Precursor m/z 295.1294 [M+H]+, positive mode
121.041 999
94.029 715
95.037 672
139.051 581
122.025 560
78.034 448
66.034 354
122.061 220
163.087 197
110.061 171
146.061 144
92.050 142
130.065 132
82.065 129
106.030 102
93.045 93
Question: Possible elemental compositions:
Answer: C14H18N2O5 (+1.9 ppm), C7H16ClFN10 (-3.6 ppm), C9H19ClN6O3 (+4.8 ppm), C8H19N6O4P (+5.4 ppm), C7H18F4N6S (-9.7 ppm); 30 CHNOPSFCl formulas within 10 ppm
Question: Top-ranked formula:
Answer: C14H18N2O5
Question: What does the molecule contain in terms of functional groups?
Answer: carboxylic acid; amide; pyridine
Question: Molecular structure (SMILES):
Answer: CCOc1cc(C(=O)NC2(C(=O)O)CCOCC2)ccn1
Question: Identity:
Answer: 4-(2-ethoxypyridine-4-amido)oxane-4-carboxylic acid
Question: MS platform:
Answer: Bruker timsTOF Pro 2
Question: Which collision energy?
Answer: 60 eV
Question: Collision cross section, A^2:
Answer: 172.7
